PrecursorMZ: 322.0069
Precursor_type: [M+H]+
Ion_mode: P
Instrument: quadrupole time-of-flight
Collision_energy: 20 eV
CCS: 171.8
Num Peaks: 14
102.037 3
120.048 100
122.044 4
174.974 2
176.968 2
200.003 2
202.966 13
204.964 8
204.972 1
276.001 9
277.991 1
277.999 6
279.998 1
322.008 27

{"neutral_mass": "320.9993", "precursor_ion": "C12H14Cl2NO3S+", "fragments": "276.001 C11H12Cl2NOS+, 202.966 C8H5Cl2O2+, 120.048 C4H10NOS+", "neutral_losses": "CH2O2 (formic acid (or H2O + CO)) to 276.001", "formula": "C12H13Cl2NO3S", "rdbe": "6", "groups": "carboxylic acid, tertiary amine, benzene ring, aryl chloride", "name": "2-(3,4-dichlorophenyl)-2-(1-oxo-1lambda4-thiomorpholin-4-yl)acetic acid", "smiles": "O=C(O)C(c1ccc(Cl)c(Cl)c1)N1CCS(=O)CC1"}
